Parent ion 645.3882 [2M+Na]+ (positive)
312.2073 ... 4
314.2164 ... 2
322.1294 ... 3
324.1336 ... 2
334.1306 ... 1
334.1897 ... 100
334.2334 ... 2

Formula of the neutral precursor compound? C19H25N3O. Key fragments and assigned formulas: 334.1897 C19H25N3NaO+. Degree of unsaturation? 9. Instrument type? Bruker timsTOF Pro 2. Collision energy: 20 eV. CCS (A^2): 247.9.
